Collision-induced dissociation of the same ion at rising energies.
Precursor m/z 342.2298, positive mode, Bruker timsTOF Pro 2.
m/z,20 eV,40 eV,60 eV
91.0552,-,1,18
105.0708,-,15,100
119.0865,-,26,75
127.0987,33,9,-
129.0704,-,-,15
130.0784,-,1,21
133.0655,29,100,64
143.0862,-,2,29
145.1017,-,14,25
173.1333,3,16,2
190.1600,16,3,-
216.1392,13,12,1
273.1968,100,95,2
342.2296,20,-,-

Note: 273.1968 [C17H25N2O+] is the top peak at low CE, replaced by 105.0708 [C8H9+] once the energy is high.
Adduct: [M+H]+
Formula: C19H27N5O
Smiles: Cc1cccc(C2CCCCN2C(=O)NC(C)Cn2cncn2)c1C
